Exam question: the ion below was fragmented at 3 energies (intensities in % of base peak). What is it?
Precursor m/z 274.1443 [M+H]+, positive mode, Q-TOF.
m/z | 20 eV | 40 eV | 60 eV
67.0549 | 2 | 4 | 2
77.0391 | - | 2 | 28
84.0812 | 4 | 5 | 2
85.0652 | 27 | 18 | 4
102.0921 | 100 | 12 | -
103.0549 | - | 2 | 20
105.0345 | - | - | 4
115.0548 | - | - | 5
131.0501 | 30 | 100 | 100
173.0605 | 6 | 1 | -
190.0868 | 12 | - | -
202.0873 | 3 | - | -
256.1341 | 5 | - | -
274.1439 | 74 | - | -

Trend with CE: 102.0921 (C5H12NO+) dominant early, 131.0501 (C9H7O+) dominant late.
FRAGMENTS	190.0868 C11H12NO2+; 131.0501 C9H7O+; 103.0549 C8H7+; 102.0921 C5H12NO+; 85.0652 C5H9O+; 77.0391 C6H5+
FORMULA	C16H19NO3
SMILES	O=C(CCc1cc2ccccc2o1)NCC1CCCO1
NAME	3-(1-benzofuran-2-yl)-N-[(oxolan-2-yl)methyl]propanamide
